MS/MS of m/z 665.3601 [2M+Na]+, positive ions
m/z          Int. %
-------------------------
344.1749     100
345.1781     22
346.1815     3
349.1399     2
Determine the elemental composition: C17H24FN3O2
MS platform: Bruker timsTOF Pro 2
Which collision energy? 20 eV
CCS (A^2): 260.3
